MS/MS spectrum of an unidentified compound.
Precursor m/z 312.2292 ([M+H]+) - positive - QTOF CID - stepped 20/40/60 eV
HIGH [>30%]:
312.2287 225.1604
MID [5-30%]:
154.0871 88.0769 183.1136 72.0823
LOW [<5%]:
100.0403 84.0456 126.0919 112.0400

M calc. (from [M+H]+): 312.2292 - 1.0073 = 311.2219 Da
Candidates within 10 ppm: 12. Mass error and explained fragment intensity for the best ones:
C9H29N9OS +1.1 ppm, 76%
C16H29N3O3 +3.3 ppm, 83%
C11H30ClN7O +6.1 ppm, 51%
C10H30N7O2P +6.6 ppm, 45%
m/z 100.0403 fits C16H29N3O3 (as C4H6NO2+) and rules out C9H29N9OS.
We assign C16H29N3O3, which fits the MS/MS peaks best (+3.3 ppm; RDBE = 4).
Top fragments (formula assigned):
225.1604 C12H21N2O2+, loss of morpholine (C4H9NO)
183.1136 C9H15N2O2+, loss of C7H15NO
154.0871 C8H12NO2+, loss of C8H18N2O
100.0403 C4H6NO2+, loss of C12H24N2O
88.0769 C4H10NO+, loss of C12H20N2O2
84.0456 C4H6NO+, loss of C12H24N2O2
72.0823 C4H10N+, loss of C12H20N2O3
Taken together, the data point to N-[2-methyl-2-(morpholin-4-yl)propyl]-5-oxo-1-(propan-2-yl)pyrrolidine-3-carboxamide (C16H29N3O3; CC(C)N1CC(C(=O)NCC(C)(C)N2CCOCC2)CC1=O).
